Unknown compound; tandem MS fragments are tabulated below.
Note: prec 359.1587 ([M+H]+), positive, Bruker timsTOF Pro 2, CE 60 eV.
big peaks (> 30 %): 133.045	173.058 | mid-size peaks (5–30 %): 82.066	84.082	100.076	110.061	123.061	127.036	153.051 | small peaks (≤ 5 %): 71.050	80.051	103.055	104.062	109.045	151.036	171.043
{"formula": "C17H21F3N2O3", "smiles": "CC(=O)N1CCCC(O)(C(=O)NCc2ccc(C(F)(F)F)cc2C)C1"}
